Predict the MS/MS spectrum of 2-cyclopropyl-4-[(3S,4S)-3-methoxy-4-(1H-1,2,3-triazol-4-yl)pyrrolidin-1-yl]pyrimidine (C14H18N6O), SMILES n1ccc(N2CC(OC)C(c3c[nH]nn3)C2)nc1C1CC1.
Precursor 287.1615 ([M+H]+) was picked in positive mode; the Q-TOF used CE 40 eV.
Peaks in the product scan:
|| mass/charge || Int. || Ion ||
|| 92.0496 || 58 ||  ||
|| 119.0606 || 83 || C7H7N2+ ||
|| 133.0762 || 38 || C8H9N2+ ||
|| 134.0731 || 46 || C7H8N3+ ||
|| 136.0873 || 100 || C7H10N3+ ||
|| 148.0874 || 98 || C8H10N3+ ||
|| 160.0874 || 84 || C9H10N3+ ||
|| 161.0852 || 32 ||  ||
|| 177.0905 || 35 ||  ||
|| 186.1030 || 51 || C11H12N3+ ||
|| 188.1182 || 35 || C11H14N3+ ||
|| 200.1186 || 27 || C12H14N3+ ||
|| 201.1137 || 30 ||  ||
|| 227.1293 || 30 ||  ||
|| 259.1552 || 42 ||  ||
|| 287.1604 || 36 || C14H19N6O+ ||
Collision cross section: 169.2
